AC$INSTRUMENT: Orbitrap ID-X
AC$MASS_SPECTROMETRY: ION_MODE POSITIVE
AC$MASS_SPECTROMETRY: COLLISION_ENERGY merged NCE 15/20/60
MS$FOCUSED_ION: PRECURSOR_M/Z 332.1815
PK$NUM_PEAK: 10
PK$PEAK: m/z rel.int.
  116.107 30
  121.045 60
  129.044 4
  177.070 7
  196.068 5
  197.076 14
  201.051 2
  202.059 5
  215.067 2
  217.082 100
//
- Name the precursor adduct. [M+H]+
- Mass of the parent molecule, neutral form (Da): 331.1748
- Elemental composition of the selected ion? C20H24F2NO+
- Assigned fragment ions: 217.082 C14H11F2+, 121.045 C8H6F+, 116.107 C6H14NO+
- What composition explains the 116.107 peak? C6H14NO+
- Which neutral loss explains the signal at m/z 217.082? C6H13NO
- What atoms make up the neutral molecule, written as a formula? C20H23F2NO
- What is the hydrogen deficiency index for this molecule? 9
- Which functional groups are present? tertiary amine; benzene ring; pyrrolidine; aryl fluoride
- Tentative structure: CC(OCCN1CCCC1)(c1ccc(F)cc1)c1ccc(F)cc1
